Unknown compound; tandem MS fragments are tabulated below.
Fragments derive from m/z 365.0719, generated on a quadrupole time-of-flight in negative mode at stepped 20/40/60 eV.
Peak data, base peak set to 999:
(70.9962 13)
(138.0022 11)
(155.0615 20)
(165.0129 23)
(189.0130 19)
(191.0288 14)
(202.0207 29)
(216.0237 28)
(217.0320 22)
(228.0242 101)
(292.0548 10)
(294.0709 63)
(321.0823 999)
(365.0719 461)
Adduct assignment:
[M-H]-
Suggest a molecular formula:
C18H14N4O3S
Deduced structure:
Cc1c(C(=O)O)sc2nc(Cc3cnn(-c4ccccc4)c3)[nH]c(=O)c12
Molecule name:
5-methyl-4-oxo-2-[(1-phenyl-1H-pyrazol-4-yl)methyl]-3H,4H-thieno[2,3-d]pyrimidine-6-carboxylic acid
